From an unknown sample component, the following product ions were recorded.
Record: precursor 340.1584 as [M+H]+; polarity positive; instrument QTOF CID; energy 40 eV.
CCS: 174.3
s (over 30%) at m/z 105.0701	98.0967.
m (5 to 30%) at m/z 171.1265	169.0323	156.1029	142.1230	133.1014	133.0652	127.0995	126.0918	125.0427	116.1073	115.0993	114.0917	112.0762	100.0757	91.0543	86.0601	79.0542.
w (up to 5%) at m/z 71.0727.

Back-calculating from [M+H]+, 340.1584 - 1.0073 yields a neutral mass of 339.1511 Da.
42 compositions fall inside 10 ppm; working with C17H25NO4S (+2.0 ppm; RDBE 6).
How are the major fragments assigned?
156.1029 C8H14NO2+, loss of C9H12O2S
142.1230 C8H16NO+, loss of C9H10O3S
127.0995 C7H13NO+, loss of C10H13O3S
116.1073 C6H14NO+, loss of C11H12O3S
115.0993 C6H13NO+, loss of C11H13O3S
114.0917 C6H12NO+, loss of C11H14O3S
105.0701 C8H9+, loss of C9H17NO4S
100.0757 C5H10NO+, loss of C12H16O3S; methylene-morpholinium
98.0967 C6H12N+, loss of C11H14O4S
Taken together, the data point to Cc1ccc(S(=O)(=O)C(C)C(=O)N2CC(C)OC(C)C2)c(C)c1 (C17H25NO4S).
